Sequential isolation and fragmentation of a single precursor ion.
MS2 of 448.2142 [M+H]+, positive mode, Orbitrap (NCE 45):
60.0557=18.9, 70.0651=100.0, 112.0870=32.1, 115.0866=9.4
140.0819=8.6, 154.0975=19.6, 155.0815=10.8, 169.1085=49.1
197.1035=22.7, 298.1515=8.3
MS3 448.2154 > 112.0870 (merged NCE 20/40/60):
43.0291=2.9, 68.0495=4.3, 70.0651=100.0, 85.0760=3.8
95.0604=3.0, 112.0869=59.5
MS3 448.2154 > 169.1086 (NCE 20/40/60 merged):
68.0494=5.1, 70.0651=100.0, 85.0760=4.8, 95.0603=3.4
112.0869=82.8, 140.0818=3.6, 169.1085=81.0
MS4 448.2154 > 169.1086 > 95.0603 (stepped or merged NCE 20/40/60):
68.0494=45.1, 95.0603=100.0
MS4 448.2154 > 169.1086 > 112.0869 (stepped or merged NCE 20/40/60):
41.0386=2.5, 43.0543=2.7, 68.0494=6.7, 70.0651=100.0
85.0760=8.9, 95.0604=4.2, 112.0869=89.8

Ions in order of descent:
C16H30N7O8+ -(C11H20N4O8)-> C5H10N3+
C16H30N7O8+ -(C9H17N3O7)-> C7H13N4O+ -(C2H6N2O)-> C5H7N2+
C16H30N7O8+ -(C9H17N3O7)-> C7H13N4O+ -(C2H3NO)-> C5H10N3+
formula: C16H29N7O8
smiles: C(=O)(NC(CO)C(=O)O)C(CCC(=O)O)NC(=O)CNC(=O)C(N)CCCN=C(N)N
name: Arg-gly-glu-ser
